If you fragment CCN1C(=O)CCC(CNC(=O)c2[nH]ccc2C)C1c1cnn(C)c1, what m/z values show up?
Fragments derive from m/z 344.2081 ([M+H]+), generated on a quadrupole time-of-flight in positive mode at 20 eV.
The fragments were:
ABUNDANT, > 30 %: 208.145 [C11H18N3O+] 220.145 [C12H18N3O+]. LESS ABUNDANT, 5–30 %: 133.077 [C8H9N2+] 149.108 [C9H13N2+] 175.088 [C10H11N2O+]. LOW ABUNDANCE, ≤ 5 %: 237.171 [C12H21N4O+].
CCS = 267.8
